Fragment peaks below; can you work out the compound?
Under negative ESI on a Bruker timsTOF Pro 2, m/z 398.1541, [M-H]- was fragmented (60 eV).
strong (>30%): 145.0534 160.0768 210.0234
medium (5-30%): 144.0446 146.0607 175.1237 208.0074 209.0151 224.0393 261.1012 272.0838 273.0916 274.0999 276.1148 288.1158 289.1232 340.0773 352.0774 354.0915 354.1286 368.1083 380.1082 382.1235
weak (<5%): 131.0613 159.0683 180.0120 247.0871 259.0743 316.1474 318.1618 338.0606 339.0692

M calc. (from [M-H]-): 398.1541 + 1.0073 = 399.1614 Da
There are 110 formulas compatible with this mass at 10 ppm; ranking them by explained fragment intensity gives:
C21H25N3O3S -0.7 ppm, 97%
C16H26ClN7OS +1.4 ppm, 94%
C14H25N9OS2 -2.4 ppm, 94%
C21H23ClFN5 -3.1 ppm, 93%
C19H19F2N7O -1.3 ppm, 90%
Fragment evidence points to C21H25N3O3S; deviation -0.7 ppm, 11 rings plus double bonds.
Consistent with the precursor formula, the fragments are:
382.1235 C20H20N3O3S-, loss of CH4
224.0393 C10H10NO3S-, loss of C11H14N2
210.0234 C9H8NO3S-, loss of C12H16N2
209.0151 C9H7NO3S-, loss of C12H17N2
208.0074 C9H6NO3S-, loss of C12H18N2
175.1237 C11H15N2-, loss of C10H9NO3S
160.0768 C10H10NO-, loss of C11H14N2O2S
146.0607 C9H8NO-, loss of C12H16N2O2S
145.0534 C9H7NO-, loss of C12H17N2O2S
Which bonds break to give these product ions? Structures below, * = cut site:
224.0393 *S(=O)(=O)c1ccc2c(c1)C(C)(C)C(=O)N2
175.1237 *Nc1cccc2c1CN(CCC)C2
160.0768 *c1ccc2c(c1)C(C)(C)C(=O)N2
Verdict: CCCN1Cc2cccc(NS(=O)(=O)c3ccc4c(c3)C(C)(C)C(=O)N4)c2C1 (formula C21H25N3O3S).
